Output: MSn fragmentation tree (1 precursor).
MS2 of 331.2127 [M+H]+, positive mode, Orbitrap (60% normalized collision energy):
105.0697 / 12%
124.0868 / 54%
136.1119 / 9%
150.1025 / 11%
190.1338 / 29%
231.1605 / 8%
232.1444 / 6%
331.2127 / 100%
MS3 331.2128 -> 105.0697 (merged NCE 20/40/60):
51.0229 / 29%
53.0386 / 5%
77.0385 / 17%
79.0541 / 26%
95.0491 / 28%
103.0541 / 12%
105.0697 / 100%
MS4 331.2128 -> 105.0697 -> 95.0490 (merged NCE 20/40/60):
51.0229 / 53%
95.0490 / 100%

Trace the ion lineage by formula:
C18H27N4O2+ -(C10H18N4O2)-> C8H9+
formula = C18H26N4O2
smiles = Cc1cc(N2C3CCC2CC2(C3)CN(C)C(=O)C(C)O2)nc(C)n1
